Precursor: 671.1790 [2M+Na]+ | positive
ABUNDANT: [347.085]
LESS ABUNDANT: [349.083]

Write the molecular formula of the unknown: C15H17FN2O3S
Ion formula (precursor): C30H34F2N4NaO6S2+
Instrument: Bruker timsTOF Pro 2
Energy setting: 20 eV
Collision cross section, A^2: 246.0
